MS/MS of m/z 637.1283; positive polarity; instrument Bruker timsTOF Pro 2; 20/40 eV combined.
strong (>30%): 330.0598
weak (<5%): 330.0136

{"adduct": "[2M+Na]+", "neutral_mass": "307.0690", "formula": "C12H15F2NO4S", "rdbe": "5"}
